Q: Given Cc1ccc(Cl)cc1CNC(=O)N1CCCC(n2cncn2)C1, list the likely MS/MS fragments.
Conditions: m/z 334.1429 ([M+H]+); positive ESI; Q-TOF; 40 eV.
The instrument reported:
<mz_values>84.0813 110.0605 139.0312 179.0932</mz_values>
<intensity_values>100.0 4.1 19.0 7.5</intensity_values>
